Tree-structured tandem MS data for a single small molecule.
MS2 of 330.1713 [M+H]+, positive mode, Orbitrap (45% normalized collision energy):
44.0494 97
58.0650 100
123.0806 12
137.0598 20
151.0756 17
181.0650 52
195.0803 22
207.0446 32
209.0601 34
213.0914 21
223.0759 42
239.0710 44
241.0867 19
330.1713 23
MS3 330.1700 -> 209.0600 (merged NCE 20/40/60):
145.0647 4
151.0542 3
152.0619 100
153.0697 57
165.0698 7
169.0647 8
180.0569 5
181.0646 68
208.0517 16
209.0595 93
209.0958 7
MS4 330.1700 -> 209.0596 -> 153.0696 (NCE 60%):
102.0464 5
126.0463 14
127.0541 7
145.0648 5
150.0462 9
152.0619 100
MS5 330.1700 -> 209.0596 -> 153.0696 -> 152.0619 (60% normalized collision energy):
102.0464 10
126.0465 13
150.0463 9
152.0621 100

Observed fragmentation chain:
C19H24NO4+ -(C5H15NO2)-> C14H9O2+ -(C2O2)-> C12H9+ -(H)-> C12H8+
{"formula": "C19H23NO4", "class": "Morphinans", "smiles": "COC1=CC2C3Cc4ccc(OC)c(O)c4C2(CCN3C)CC1=O", "name": "Sinomenine"}
